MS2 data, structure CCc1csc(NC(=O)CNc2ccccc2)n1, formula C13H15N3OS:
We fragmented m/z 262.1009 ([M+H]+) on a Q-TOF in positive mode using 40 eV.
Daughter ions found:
**Minor, ≤ 5 %** 102.038, 141.049
**Intermediate, 5–30 %** 77.039, 79.055, 87.027, 114.025
**Dominant, > 30 %** 106.066, 129.049
